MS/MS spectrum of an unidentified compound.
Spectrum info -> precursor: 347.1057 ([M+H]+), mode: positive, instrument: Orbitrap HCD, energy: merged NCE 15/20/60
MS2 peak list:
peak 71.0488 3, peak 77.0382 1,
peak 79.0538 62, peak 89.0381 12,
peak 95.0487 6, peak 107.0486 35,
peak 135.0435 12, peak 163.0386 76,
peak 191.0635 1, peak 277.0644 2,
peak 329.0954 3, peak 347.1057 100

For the [M+H]+ case the neutral comes to 347.1057 - 1.0073 = 346.0984 Da.
49 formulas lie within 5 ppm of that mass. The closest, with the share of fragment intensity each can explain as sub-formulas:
C16H20ClFO5 +0.3 ppm, 100%
C17H18N2O4S -0.9 ppm, 100%
C10H18N8O2S2 -2.9 ppm, 100%
Fragment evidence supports C17H18N2O4S and C16H20ClFO5 equally; accepted formula C17H18N2O4S at -0.9 ppm with RDBE 10.
Observed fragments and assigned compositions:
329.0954 C17H17N2O3S+, loss of water (H2O)
163.0386 C9H7O3+, loss of C8H12N2OS
135.0435 C8H7O2+, loss of C9H12N2O2S
107.0486 C7H7O+, loss of C10H12N2O3S
89.0381 C7H5+, loss of C10H14N2O4S
79.0538 C6H7+, loss of C11H12N2O4S
Fragment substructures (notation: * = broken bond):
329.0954 *C(=O)Cc1cccc(C(=O)Nc2ncc(CC3CCCO3)s2)c1
163.0386 *C(=O)c1cccc(CC(=O)O)c1
135.0435 *c1cccc(CC(=O)O)c1
107.0486 *C(=O)c1cccc(*)c1
Best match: O=C(O)Cc1cccc(C(=O)Nc2ncc(CC3CCCO3)s2)c1 [C17H18N2O4S]
Note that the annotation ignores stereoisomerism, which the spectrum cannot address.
